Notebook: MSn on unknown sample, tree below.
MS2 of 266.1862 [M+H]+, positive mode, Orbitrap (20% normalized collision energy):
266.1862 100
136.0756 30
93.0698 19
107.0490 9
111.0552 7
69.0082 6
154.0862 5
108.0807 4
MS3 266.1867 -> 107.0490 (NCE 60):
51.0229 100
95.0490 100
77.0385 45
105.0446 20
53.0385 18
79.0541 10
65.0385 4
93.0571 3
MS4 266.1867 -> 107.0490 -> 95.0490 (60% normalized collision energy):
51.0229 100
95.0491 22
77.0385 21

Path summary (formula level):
C14H24N3O2+ -(C7H17N3O)-> C7H7O+ -(C)-> C6H7O+
FORMULA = C14H23N3O2
SMILES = CCOC1CC2(CCN(c3nc(C(C)C)no3)C2)C1
NAME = 2-ethoxy-6-[3-(propan-2-yl)-1,2,4-oxadiazol-5-yl]-6-azaspiro[3.4]octane
